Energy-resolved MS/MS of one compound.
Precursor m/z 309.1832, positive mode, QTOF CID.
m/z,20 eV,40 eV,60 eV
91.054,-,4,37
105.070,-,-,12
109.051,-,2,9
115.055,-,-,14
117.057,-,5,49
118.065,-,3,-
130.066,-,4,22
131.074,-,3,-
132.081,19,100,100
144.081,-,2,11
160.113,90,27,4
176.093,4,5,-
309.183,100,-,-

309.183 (C17H21N6+) is most intense at low collision energy but is overtaken by 132.081 (C9H10N+) at high collision energy.
Question: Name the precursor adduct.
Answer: [M+H]+
Question: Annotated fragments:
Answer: 160.113 C11H14N+; 144.081 C10H10N+; 132.081 C9H10N+; 130.066 C9H8N+; 117.057 C8H7N+; 115.055 C9H7+; 105.070 C8H9+; 91.054 C7H7+
Question: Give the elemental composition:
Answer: C17H20N6
Question: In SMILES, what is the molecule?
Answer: Cc1cc(NCCN2CCCc3ccccc32)n2ncnc2n1
Question: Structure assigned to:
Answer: 5-methyl-N-[2-(1,2,3,4-tetrahydroquinolin-1-yl)ethyl]-[1,2,4]triazolo[1,5-a]pyrimidin-7-amine
